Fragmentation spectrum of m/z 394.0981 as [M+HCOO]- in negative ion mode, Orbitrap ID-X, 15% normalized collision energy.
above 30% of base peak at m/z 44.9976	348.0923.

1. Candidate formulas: C18H15N5OS (+0.5 ppm), C9H19Cl2F2N7O (+0.8 ppm), C9H15F4N5O5 (-3.0 ppm); 41 CHNOPSFCl formulas within 5 ppm
2. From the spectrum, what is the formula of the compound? C18H15N5OS
3. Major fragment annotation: 348.0923 C18H14N5OS-
4. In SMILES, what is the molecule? n1c(-c2ccccc2)c(CNC(=O)c2cccnc2)n2nc(C)sc12
5. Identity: N-({2-METHYL-6-PHENYLIMIDAZO[2,1-B][1,3,4]THIADIAZOL-5-YL}METHYL)PYRIDINE-3-CARBOXAMIDE
